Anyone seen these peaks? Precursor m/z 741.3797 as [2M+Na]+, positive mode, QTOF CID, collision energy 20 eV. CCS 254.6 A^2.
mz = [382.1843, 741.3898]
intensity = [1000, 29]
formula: C18H25N5O3
